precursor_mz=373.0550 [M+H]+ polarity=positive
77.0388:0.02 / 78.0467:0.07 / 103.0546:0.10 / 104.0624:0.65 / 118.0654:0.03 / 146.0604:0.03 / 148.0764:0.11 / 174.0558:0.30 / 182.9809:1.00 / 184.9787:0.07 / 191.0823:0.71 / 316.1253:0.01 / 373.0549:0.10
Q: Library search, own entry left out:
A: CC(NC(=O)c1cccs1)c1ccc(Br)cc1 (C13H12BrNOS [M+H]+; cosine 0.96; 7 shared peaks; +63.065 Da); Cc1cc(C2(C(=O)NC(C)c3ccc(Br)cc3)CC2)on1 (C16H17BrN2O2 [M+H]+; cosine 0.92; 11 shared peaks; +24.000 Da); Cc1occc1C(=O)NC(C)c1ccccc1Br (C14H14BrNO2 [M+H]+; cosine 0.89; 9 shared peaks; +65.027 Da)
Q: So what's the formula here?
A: C18H17BrN2O2
Q: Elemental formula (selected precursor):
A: C18H18BrN2O2+
Q: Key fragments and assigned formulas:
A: 191.0823 C10H11N2O2+, 182.9809 C8H8Br+, 174.0558 C10H8NO2+, 148.0764 C9H10NO+, 118.0654 C8H8N+, 104.0624 C8H8+, 103.0546 C8H7+, 78.0467 C6H6+
Q: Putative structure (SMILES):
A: CC(NC(=O)c1ccc2c(c1)CCC(=O)N2)c1ccc(Br)cc1
Q: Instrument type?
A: Bruker timsTOF Pro 2
Q: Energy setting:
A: stepped 20/40/60 eV
Q: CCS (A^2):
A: 187.9
